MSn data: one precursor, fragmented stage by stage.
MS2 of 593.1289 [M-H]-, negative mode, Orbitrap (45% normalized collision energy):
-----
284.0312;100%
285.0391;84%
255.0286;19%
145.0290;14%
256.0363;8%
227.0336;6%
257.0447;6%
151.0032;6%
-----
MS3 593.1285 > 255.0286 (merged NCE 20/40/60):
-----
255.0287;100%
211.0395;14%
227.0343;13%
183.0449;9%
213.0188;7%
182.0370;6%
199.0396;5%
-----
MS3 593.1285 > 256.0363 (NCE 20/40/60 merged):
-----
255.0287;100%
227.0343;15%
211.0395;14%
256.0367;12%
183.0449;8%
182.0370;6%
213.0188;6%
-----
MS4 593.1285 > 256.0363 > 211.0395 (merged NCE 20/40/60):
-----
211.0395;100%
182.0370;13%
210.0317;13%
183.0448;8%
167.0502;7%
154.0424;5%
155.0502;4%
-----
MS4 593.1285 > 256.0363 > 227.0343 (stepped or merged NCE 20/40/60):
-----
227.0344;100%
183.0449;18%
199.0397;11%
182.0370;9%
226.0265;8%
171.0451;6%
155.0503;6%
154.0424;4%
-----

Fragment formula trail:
C30H25O13- -(C16H18O8)-> C14H7O5-
C30H25O13- -(C16H17O8)-> C14H8O5- -(CHO2)-> C13H7O3-
C30H25O13- -(C16H17O8)-> C14H8O5- -(CHO)-> C13H7O4-
1. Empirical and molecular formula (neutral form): C30H26O13
2. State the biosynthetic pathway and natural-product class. Shikimates and Phenylpropanoids > Flavonoids > Flavonols
3. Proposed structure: O=C(C=Cc1ccc(O)cc1)OCC1OC(Oc2c(-c3ccc(O)cc3)oc3cc(O)cc(O)c3c2=O)C(O)C(O)C1O
4. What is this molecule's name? Tiliroside
